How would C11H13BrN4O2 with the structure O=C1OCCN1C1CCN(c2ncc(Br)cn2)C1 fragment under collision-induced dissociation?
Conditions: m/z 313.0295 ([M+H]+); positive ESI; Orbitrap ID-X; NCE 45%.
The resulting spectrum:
313.0297 = 0.17 [C11H14BrN4O2+]; 284.9984 = 0.05 [C9H10BrN4O2+]; 266.9878 = 0.08 [C9H8BrN4O+]; 225.9976 = 1.00 [C8H9BrN3+]; 223.9820 = 0.12 [C8H7BrN3+]; 210.9741 = 0.07; 208.9710 = 0.03 [C8H6BrN2+]; 196.9711 = 0.03 [C7H6BrN2+]; 185.9662 = 0.46 [C5H5BrN3+]; 183.9506 = 0.03 [C5H3BrN3+]; 173.9664 = 0.03 [C4H5BrN3+]; 147.0791 = 0.04 [C8H9N3+]; 140.0706 = 0.03 [C7H10NO2+]; 96.0443 = 0.03 [C5H6NO+]; 88.0392 = 0.02 [C3H6NO2+]; 68.0494 = 0.04 [C4H6N+]
